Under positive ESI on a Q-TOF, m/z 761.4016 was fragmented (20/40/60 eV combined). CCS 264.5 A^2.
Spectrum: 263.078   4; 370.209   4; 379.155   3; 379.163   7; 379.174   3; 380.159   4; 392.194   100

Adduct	[2M+Na]+
Formula	C21H27N3O3
Fragments	392.194 C21H27N3NaO3+
